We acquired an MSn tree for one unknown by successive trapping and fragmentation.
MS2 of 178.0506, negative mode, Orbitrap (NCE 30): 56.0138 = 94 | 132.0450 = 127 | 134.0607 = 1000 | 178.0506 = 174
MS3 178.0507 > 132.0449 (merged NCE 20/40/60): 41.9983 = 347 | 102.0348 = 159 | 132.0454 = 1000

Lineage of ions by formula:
C9H8NO3- -(CH2O2)-> C8H6NO-
Adduct	[M-H]-
Formula	C9H9NO3
Smiles	c1ccc(C(=O)NCC(=O)O)cc1
Name	Hippuric acid
Main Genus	Homo
